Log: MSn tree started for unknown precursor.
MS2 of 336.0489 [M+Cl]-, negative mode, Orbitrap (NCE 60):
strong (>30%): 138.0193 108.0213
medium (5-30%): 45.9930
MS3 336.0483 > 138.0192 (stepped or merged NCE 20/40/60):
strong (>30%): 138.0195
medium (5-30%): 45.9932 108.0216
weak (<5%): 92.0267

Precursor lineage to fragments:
C12H15ClNO8- -(C6H11ClO5)-> C6H4NO3-
Which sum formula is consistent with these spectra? C12H15NO8. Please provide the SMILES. O=[N+]([O-])c1ccccc1OC1OC(CO)C(O)C(O)C1O.
